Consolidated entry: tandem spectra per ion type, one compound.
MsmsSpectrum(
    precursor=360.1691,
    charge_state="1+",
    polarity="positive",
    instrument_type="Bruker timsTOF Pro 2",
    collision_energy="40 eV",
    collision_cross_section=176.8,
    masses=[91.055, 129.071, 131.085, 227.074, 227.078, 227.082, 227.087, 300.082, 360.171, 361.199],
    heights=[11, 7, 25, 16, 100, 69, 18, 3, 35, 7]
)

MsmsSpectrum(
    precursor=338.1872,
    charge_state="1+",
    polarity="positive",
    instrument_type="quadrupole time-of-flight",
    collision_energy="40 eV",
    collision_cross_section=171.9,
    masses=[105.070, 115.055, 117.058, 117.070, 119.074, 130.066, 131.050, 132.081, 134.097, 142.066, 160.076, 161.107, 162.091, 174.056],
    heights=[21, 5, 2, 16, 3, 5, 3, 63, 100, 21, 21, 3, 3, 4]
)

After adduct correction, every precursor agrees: 337.1799 from 360.1691 as [M+Na]+, 337.1799 from 338.1872 as [M+H]+.
{"formula": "C20H23N3O2", "fragments": "from the [M+H]+ precursor, 160.076 C10H10NO+; 142.066 C10H8N+; 134.097 C9H12N+; 132.081 C9H10N+; 105.070 C8H9+", "smiles": "CNC(=O)c1cccc(CCNC(=O)N2CCc3ccccc3C2)c1"}
